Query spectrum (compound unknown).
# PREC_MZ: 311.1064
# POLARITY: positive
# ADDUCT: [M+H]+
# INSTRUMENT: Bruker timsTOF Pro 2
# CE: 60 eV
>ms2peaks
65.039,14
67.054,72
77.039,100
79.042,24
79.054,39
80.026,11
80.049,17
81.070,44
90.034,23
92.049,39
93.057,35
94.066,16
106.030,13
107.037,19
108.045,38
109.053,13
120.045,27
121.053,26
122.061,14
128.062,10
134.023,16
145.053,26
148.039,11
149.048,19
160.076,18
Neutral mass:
310.0987
Which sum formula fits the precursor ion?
C14H19N2O4S+
Exercise: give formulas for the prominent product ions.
92.049 C6H6N+; 81.070 C6H9+; 79.054 C6H7+; 77.039 C6H5+; 67.054 C5H7+
Ion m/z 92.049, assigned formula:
C6H6N+
Interpret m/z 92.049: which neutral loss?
C8H13NO4S
Telltale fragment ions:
77.039 = phenyl
Formula:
C14H18N2O4S
Rings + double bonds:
7
Substructures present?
amide, methoxy, sulfonamide, benzene ring
Canonical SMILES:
COc1ccc(S(N)(=O)=O)cc1NC(=O)CC1C=CCC1
